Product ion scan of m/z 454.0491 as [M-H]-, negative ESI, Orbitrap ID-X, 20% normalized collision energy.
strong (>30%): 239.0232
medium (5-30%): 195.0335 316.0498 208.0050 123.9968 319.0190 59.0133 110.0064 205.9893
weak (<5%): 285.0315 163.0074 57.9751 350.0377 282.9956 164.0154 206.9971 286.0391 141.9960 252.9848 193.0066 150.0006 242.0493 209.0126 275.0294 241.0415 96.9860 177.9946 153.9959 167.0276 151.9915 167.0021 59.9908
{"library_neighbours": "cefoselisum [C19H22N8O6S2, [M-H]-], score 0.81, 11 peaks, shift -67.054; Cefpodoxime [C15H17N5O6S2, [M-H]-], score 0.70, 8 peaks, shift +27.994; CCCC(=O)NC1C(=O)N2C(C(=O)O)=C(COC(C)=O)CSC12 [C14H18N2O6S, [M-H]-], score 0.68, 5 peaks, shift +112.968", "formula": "C16H17N5O7S2", "fragments": "123.9968 C4H2N3S-, 110.0064 C5H4NS-, 59.0133 C2H3O2-, 57.9751 CNS-", "np_class": "Amino acids and Peptides; β-lactams; Cephalosporins", "smiles": "OC(=O)C1=C(COC(C)=O)CSC2C(NC(=O)C(=NOC)c3csc(N)n3)C(=O)N12", "name": "cefotaxime", "reported_from": "Melodinus khasianus, Melodinus cochinchinensis"}
